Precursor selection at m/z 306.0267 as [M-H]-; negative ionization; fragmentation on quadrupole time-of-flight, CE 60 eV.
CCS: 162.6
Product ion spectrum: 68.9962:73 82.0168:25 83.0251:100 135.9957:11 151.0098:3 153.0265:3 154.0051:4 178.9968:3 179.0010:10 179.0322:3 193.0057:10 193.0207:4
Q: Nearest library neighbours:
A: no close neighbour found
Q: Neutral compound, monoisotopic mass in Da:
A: 307.0335
Q: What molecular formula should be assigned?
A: C11H9ClF3N3O2
Q: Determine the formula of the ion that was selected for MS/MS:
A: C11H8ClF3N3O2-
Q: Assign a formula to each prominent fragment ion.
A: 179.0010 C8H4ClN2O-, 83.0251 C3H3N2O-, 68.9962 CF3-
Q: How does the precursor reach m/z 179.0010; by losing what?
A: C3H4F3NO
Q: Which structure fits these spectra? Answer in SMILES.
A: OC(CNc1nnc(-c2cccc(Cl)c2)o1)C(F)(F)F
